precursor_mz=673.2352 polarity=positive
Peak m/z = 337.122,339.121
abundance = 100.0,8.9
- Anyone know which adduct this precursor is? [2M+H]+
- What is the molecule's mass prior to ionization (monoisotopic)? 336.1144
- Which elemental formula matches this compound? C16H20N2O4S
- Instrument: Bruker timsTOF Pro 2
- Which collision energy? 20 eV
- CCS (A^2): 243.7
